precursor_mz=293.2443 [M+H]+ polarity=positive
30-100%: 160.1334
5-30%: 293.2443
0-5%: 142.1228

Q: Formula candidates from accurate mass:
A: C15H28N6 (-1.8 ppm), C17H31F3 (-2.6 ppm), C14H32N2O4 (+2.8 ppm)
Q: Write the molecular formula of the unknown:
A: C14H32N2O4
Q: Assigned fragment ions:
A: 160.1334 C8H18NO2+
Q: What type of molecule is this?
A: Amines
Q: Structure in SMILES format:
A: CC(O)CN(CCN(CC(C)O)CC(C)O)CC(C)O
Q: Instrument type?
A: Orbitrap ID-X
Q: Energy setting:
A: NCE 20
